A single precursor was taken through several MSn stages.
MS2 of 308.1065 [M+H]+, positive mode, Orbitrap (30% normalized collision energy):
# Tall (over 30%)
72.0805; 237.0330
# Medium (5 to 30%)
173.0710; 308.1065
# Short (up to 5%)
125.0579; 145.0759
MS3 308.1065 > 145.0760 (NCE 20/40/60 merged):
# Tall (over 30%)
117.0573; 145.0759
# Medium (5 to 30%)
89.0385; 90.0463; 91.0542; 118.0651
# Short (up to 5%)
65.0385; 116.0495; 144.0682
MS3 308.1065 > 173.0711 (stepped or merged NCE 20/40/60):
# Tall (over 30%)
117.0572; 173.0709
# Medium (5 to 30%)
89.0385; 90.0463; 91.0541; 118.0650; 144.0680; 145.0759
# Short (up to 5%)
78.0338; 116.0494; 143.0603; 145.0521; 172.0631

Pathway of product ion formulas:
C14H18N3O3S+ -(C5H9NO3S)-> C9H9N2+
C14H18N3O3S+ -(C4H9NO2S)-> C10H9N2O+
Question: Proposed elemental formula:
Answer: C14H17N3O3S
Question: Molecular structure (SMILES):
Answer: O=S(=O)(NCc1ccc(-c2ccco2)nc1)N1CCCC1
